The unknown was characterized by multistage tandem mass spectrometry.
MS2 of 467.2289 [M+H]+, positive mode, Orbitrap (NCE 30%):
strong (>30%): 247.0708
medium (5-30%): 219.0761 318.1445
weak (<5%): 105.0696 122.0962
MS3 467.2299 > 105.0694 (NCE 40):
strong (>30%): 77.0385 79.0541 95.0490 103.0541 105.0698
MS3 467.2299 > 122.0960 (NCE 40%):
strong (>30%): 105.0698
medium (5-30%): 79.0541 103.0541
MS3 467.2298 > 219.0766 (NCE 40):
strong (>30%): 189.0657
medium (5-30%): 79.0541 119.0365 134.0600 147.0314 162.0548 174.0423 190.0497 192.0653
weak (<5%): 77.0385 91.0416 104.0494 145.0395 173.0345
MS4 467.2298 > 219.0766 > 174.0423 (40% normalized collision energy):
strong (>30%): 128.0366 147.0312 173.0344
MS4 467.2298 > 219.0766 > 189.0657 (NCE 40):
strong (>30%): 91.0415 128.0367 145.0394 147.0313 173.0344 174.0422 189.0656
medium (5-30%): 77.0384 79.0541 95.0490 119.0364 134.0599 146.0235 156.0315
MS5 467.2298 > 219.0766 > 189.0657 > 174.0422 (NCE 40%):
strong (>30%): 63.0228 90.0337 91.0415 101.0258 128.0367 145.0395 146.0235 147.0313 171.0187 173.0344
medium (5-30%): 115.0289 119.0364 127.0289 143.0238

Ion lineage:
C25H31N4O5+ -(C17H22N4O5)-> C8H9+
C25H31N4O5+ -(C17H19N3O5)-> C8H12N+
C25H31N4O5+ -(C14H20N2O2)-> C11H11N2O3+ -(C2H5O)-> C9H6N2O2+
C25H31N4O5+ -(C14H20N2O2)-> C11H11N2O3+ -(CH2O)-> C10H9N2O2+ -(CH3)-> C9H6N2O2+
{"formula": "C25H30N4O5", "class": "Organic acids and derivatives > Carboxylic acids and derivatives > Amino acids, peptides, and analogues", "smiles": "COc1cc2ncn(CC(=O)NC(C(=O)NCCc3ccccc3)C(C)C)c(=O)c2cc1OC"}
